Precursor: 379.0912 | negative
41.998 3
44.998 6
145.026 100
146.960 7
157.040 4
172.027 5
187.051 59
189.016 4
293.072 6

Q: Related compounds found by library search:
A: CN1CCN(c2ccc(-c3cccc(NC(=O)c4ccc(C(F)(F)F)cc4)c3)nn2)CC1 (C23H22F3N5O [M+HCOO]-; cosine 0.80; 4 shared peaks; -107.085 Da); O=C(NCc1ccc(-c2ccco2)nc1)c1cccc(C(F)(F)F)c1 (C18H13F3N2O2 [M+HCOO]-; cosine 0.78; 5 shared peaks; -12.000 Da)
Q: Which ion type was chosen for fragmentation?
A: [M+HCOO]-
Q: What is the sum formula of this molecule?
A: C17H13F3N2O2
Q: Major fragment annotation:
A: 293.072 C17H10FN2O2-, 187.051 C10H7N2O2-, 172.027 C9H4N2O2-, 145.026 C7H4F3-, 41.998 CNO-
Q: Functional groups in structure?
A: amide; lactam; benzene ring; trifluoromethyl
Q: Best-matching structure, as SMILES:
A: c1cc(NC(=O)c2ccccc2C(F)(F)F)cc2c1N(C)C(=O)C2
Q: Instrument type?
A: Orbitrap ID-X
Q: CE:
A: NCE 60%
